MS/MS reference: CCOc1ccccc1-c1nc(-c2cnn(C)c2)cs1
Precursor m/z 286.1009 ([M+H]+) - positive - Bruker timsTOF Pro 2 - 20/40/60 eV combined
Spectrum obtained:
Product m/z  I  label
95.0608  9
110.0064  6
138.0246  17
139.0326  13
257.0620  18  C13H11N3OS+
258.0696  25  C13H12N3OS+
286.1022  100  C15H16N3OS+
